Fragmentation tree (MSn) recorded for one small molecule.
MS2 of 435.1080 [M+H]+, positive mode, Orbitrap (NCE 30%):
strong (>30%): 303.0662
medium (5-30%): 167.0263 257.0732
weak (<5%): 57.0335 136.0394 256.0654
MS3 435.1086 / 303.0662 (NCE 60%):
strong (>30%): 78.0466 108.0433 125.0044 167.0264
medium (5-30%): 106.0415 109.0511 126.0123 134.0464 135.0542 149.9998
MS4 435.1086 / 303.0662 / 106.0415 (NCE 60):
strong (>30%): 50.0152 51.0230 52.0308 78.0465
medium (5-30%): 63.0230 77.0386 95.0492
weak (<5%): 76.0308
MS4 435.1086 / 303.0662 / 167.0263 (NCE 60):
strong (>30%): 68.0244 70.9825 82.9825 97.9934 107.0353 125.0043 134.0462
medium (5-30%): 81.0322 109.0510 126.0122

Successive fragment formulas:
C17H19N6O6S+, minus C5H8O4 gives C12H11N6O2S+, minus C5H5N6OS gives C7H6O+
Formula: C17H18N6O6S
Name: NBTGR
Smiles: C(O)C1OC(n2cnc3c(SCc4ccc([N+](=O)[O-])cc4)nc(N)nc32)C(O)C1O
